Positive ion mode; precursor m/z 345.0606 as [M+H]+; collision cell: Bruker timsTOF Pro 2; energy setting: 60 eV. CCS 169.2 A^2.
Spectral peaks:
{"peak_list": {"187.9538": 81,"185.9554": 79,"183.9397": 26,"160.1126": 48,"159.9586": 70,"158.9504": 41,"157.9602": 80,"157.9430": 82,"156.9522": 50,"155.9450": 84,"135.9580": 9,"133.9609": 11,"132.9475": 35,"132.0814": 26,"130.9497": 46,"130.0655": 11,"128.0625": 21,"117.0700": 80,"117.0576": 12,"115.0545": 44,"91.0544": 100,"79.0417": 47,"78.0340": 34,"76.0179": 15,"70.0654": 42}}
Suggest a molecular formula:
C17H17BrN2O
Annotated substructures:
amide; benzene ring; pyridine; pyrrolidine; aryl bromide
Any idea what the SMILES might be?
O=C(c1cncc(Br)c1)N1CCCC1Cc1ccccc1
